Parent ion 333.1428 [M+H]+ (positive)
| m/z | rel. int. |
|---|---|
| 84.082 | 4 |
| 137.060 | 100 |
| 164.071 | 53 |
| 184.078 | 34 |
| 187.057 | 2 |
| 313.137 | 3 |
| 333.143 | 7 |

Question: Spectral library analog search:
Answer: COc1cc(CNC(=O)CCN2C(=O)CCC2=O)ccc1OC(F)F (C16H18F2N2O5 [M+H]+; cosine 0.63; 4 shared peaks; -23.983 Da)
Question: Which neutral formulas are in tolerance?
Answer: C11H25ClN2O7 (+1.5 ppm), C15H19F3N2O3 (+2.2 ppm), C13H16N8O3 (+3.0 ppm), C9H24N4O7S (-3.2 ppm), C18H24N2S2 (-7.7 ppm); 61 CHNOPSFCl formulas within 10 ppm
Question: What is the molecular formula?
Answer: C15H19F3N2O3
Question: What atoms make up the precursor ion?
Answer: C15H20F3N2O3+
Question: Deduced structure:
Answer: C(NC(=O)NC1CCCC1F)c1cc(OC)ccc1OC(F)F
Question: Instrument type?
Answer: Bruker timsTOF Pro 2
Question: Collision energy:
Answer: 20 eV
Question: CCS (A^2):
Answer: 172.4
